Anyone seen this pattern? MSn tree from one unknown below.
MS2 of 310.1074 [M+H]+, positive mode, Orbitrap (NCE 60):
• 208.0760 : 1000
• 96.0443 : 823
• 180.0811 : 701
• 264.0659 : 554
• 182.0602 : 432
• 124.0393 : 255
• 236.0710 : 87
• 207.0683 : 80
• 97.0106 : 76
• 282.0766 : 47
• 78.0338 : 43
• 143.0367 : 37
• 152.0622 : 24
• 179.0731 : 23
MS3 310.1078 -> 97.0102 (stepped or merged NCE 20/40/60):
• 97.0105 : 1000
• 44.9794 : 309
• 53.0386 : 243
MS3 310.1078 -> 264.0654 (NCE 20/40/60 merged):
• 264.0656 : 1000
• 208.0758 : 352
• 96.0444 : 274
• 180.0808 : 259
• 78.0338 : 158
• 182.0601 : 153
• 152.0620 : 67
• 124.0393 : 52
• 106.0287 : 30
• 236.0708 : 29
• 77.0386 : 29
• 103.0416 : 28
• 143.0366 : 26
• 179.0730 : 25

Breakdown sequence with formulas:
C18H16NO4+ -(C2H6O)-> C16H10NO3+
FORMULA: C18H15NO4
SMILES: CCOC(=O)c1cc(Oc2ccccc2)c2ccccn2c1=O
